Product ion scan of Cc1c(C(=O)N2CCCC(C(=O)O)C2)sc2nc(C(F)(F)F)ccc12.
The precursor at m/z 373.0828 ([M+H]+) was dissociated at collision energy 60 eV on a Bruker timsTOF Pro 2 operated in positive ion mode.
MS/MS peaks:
+++ [>30%]: 244.004 [C10H5F3NOS+], 172.038, 216.010, 196.003. ++ [5-30%]: 152.031, 166.013, 246.001, 198.019. + [<5%]: 146.007, 189.994, 218.005, 168.992, 102.034 [C7H4N+].
